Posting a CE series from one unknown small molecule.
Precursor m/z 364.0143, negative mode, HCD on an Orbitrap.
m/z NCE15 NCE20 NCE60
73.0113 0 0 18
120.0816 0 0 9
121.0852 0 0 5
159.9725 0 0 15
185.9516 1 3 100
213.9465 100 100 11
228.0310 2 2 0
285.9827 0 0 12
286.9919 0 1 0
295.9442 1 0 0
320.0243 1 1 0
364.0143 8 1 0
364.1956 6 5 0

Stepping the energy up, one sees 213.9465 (C8H2Cl2NO2-) lose its lead to 185.9516 (C7H2Cl2NO-).
Adduct	[M-H]-
Fragments	285.9827 C15H6Cl2NO-, 213.9465 C8H2Cl2NO2-, 185.9516 C7H2Cl2NO-, 159.9725 C6H4Cl2N-
Formula	C17H13Cl2NO4
Name	YK-4-279
Smiles	COc1ccc(C(=O)CC2(O)C(=O)Nc3c(Cl)ccc(Cl)c32)cc1
